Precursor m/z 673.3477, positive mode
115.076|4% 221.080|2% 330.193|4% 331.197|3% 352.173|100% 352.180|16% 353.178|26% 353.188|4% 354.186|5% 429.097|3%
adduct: [2M+Na]+
formula: C19H23N3O2
rdbe: 10
smiles: O=C(NC1CCC(Oc2ccccc2)CC1)c1cc(C2CC2)[nH]n1
instrument: Bruker timsTOF Pro 2
collision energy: stepped 20/40/60 eV
